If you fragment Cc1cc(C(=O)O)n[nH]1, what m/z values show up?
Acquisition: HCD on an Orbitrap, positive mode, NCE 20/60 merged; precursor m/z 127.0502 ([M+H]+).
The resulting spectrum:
127.0498 (100), 109.0393 (27), 54.0336 (21), 53.0383 (10), 53.0020 (3)
